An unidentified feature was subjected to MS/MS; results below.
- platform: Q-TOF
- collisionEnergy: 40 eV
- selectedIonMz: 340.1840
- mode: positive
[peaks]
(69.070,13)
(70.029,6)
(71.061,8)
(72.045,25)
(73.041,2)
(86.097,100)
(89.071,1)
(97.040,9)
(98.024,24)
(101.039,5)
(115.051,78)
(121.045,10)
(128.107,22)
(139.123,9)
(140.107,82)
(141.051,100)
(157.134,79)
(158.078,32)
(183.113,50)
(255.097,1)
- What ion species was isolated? [M+H]+
- Monoisotopic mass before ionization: 339.1758
- Formula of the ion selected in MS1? C17H24F2N3O2+
- Propose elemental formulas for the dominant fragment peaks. 141.051 C8H7F2+; 140.107 C8H14NO+; 86.097 C5H12N+
- What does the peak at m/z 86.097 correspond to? C5H12N+
- Proposed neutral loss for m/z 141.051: C9H17N3O2
- Candidate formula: C17H23F2N3O2
- Index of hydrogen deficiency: 7
- Functional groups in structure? amide; urea; benzene ring; aryl fluoride
- Putative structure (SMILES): O=C(CCNC(=O)NCCc1cc(F)cc(F)c1)NC1CCCC1
